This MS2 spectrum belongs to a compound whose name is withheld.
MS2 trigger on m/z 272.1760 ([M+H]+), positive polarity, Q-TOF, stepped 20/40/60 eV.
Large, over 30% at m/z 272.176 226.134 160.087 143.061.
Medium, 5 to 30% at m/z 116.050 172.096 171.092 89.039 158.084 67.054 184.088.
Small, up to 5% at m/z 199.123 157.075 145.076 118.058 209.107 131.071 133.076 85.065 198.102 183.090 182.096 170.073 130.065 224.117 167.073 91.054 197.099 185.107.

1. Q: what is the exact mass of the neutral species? 271.1685
2. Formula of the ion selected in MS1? C16H22N3O+
3. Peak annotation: 226.134 C14H16N3+; 160.087 C9H10N3+; 143.061 C9H7N2+
4. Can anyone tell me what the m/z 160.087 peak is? C9H10N3+
5. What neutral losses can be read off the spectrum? C2H6O (ethanol) to 226.134
6. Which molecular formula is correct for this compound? C16H21N3O
7. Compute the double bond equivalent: 8
8. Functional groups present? aniline nitrogen; benzene ring; pyrimidine
9. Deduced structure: CCOC1CCCC1Nc1ncnc2ccc(C)cc12
